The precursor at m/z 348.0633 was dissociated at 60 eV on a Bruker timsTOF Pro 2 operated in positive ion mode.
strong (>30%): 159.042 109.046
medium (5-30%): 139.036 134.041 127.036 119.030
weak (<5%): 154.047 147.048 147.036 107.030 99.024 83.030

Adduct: [M+H]+
Candidate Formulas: C9H15ClF5NO5 (+0.4 ppm), C11H17F3NO4PS (-2.2 ppm), C13H12F3N3O3S (+2.5 ppm), C10H11ClF5N5O (-3.5 ppm); 110 CHNOPSFCl formulas within 10 ppm
Formula: C13H12F3N3O3S
Fragments: 159.042 C8H6F3+; 107.030 C7H4F+
Smiles: O=S(=O)(Cc1ccccc1C(F)(F)F)Nc1noc(C2CC2)n1
